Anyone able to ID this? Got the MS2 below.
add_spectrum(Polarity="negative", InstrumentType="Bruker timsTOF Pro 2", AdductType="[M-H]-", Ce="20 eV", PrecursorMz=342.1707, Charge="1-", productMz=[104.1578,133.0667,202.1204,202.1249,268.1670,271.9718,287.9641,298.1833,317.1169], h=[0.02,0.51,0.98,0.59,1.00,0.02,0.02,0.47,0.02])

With [M-H]- as the ion type, we get M = 342.1707 + 1.0073 = 343.1780.
Against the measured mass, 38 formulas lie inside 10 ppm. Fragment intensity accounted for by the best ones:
C10H23F2N7O4 +0.1 ppm, 98%
C20H25NO4 -1.1 ppm, 98%
C15H26ClN5O2 +1.4 ppm, 98%
C14H26N5O3P +1.9 ppm, 98%
C15H25F4NO3 +2.7 ppm, 98%
Fragment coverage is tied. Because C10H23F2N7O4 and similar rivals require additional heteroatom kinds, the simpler C20H25NO4 is chosen (-1.1 ppm; RDBE 9).
Interpretation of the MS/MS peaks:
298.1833 C19H24NO2-, loss of carbon dioxide (CO2)
202.1249 C13H16NO-, loss of C7H8O3
133.0667 C9H9O-, loss of C11H15NO3
Explained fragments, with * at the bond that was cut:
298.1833 *C1(C(=O)N2CCCC(CO)(Cc3ccccc3)C2)CC=CC1
202.1249 *N1CCCC(CO)(Cc2ccccc2)C1
133.0667 *C(*)(CO)Cc1ccccc1
Structure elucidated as O=C(O)C1(C(=O)N2CCCC(CO)(Cc3ccccc3)C2)CC=CC1; its formula is C20H25NO4.
